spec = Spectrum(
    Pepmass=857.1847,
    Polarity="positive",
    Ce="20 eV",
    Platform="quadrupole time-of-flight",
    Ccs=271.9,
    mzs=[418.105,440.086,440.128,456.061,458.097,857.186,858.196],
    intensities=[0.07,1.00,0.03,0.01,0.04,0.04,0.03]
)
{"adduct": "[2M+Na]+", "formula": "C18H11F4N7O"}
